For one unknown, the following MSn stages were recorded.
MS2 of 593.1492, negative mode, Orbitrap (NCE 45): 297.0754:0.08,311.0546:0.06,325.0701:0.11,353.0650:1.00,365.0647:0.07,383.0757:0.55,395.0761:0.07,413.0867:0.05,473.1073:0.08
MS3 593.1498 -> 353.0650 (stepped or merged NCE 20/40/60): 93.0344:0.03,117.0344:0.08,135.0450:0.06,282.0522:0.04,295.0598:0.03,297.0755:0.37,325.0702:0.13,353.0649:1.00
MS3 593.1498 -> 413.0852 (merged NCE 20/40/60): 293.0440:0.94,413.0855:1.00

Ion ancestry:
C27H29O15- -(C8H16O8)-> C19H13O7-
C27H29O15- -(C6H12O6)-> C21H17O9-
{"adduct": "[M-H]-", "formula": "C27H30O15", "np_class": "Shikimates and Phenylpropanoids; Flavonoids; Flavones", "smiles": "O=c1cc(-c2ccc(O)cc2)oc2c(C3OC(CO)C(O)C(O)C3O)c(O)c(C3OC(CO)C(O)C(O)C3O)c(O)c12", "name": "Vicenin 2"}
